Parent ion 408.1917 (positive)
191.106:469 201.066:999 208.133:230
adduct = [M+H]+
formula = C23H25N3O4
fragments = 208.133 C12H18NO2+; 201.066 C11H9N2O2+; 191.106 C12H15O2+
smiles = C1(c2ccc(OC)c(OC)c2)CCCN1C(=O)CCc1nc(=O)c2ccccc2[nH]1
instrument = Orbitrap ID-X
collision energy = NCE 30%
